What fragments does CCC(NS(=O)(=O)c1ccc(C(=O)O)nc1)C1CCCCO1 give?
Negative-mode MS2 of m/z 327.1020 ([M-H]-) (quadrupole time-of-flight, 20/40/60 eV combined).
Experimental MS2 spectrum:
- strong: 283.113
- medium: 141.997	327.101	78.034
- weak: 157.007	93.045
Ion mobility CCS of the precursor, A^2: 173.6
